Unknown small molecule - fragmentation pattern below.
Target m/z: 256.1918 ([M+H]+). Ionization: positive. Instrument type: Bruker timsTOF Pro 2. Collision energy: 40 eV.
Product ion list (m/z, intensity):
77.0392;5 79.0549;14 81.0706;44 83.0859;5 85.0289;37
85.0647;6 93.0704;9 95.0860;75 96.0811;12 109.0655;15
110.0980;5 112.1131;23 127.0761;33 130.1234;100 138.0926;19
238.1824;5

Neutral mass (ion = [M+H]+): 256.1918 - 1.0073 = 255.1845 Da.
Within 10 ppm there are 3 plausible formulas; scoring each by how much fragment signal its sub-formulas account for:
C14H25NO3 +4.2 ppm, 99%
C12H22FN5 -5.5 ppm, 48%
C9H23F2N5O -10.0 ppm, 25%
The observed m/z 130.1234 matches C7H16NO+, which is contained in C14H25NO3 and absent from C12H22FN5.
Preferred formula C14H25NO3 -- +4.2 ppm, RDBE 3, strongest fragment support.
Peak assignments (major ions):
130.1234 C7H16NO+, loss of C7H10O2
127.0761 C7H11O2+, loss of C7H15NO
95.0860 C7H11+, loss of C7H15NO3
85.0289 C4H5O2+, loss of C10H21NO
81.0706 C6H9+, loss of C8H17NO3
Structure: CC1CC(CO)CCN1C(=O)CCC1CCCO1 (C14H25NO3).
